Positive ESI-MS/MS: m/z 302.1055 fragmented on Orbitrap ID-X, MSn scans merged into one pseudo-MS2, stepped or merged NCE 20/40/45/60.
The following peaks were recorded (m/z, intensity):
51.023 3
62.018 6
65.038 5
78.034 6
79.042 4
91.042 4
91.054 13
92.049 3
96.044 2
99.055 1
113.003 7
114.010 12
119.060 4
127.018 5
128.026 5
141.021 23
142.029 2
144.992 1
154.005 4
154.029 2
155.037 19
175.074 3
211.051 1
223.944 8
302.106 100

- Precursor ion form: [M+H]+
- Which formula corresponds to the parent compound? C16H16ClN3O
- Ion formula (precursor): C16H17ClN3O+
- Neutral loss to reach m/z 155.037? C9H9NO
- Present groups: lactam, benzene ring, pyridine, piperazine, aryl chloride
- Suggested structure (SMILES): O=C1CN(c2ccncc2Cl)CCN1Cc1ccccc1
- Putative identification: 1-benzyl-4-(3-chloropyridin-4-yl)piperazin-2-one
